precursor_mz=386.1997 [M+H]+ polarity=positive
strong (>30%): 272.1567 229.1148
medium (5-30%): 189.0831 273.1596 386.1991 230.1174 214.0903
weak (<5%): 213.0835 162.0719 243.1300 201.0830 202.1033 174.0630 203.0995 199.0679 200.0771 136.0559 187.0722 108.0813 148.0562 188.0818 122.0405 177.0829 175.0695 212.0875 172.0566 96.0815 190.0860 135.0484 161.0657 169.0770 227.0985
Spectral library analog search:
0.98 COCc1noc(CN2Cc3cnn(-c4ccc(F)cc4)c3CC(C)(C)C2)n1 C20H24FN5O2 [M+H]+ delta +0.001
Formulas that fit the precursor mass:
C20H24FN5O2 (+2.6 ppm), C21H33Cl2NO (-3.9 ppm), C17H28ClF4N3 (+4.2 ppm); 58 CHNOPSFCl formulas within 10 ppm
Formula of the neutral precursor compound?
C20H24FN5O2
What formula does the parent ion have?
C20H25FN5O2+
Annotate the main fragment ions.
272.1567 C16H19FN3+, 229.1148 C14H14FN2+, 214.0903 C13H11FN2+, 213.0835 C13H10FN2+, 189.0831 C11H10FN2+
Identify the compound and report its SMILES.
COCc1noc(CN2Cc3cnn(-c4ccccc4F)c3CC(C)(C)C2)n1
MS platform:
Bruker timsTOF Pro 2
Energy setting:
stepped 20/40/60 eV
CCS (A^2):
192.1
